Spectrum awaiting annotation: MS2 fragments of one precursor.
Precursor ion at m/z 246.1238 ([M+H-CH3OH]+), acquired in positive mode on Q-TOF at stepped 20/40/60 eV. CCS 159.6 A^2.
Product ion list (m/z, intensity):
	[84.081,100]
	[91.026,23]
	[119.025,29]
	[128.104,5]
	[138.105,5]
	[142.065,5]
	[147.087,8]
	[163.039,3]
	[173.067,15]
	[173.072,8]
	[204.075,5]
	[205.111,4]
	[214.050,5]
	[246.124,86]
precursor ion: C13H16N3O2+
fragments: 173.072 C10H9N2O+, 119.025 C6H3N2O+, 84.081 C5H10N+
formula: C14H19N3O3
smiles: COCC1CN(C(=O)c2cc(C#N)c[nH]2)CC(C)(C)O1
